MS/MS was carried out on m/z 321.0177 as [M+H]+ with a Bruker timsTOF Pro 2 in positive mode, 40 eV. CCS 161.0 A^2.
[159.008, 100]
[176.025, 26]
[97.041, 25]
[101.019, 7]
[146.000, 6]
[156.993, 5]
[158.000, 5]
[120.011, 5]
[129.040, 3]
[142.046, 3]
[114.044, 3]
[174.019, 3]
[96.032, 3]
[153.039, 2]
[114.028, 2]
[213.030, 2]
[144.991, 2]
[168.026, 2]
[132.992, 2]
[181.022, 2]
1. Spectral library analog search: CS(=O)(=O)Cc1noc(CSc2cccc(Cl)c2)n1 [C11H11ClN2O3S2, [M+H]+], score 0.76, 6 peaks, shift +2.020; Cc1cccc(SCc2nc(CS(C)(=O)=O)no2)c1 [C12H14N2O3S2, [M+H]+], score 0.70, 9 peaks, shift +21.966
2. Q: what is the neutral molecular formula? C11H10F2N2O3S2
3. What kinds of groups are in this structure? sulfone, thioether, benzene ring, aryl fluoride
4. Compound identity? 5-{[(3,4-difluorophenyl)sulfanyl]methyl}-3-(methanesulfonylmethyl)-1,2,4-oxadiazole
5. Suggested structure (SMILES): CS(=O)(=O)Cc1noc(CSc2ccc(F)c(F)c2)n1
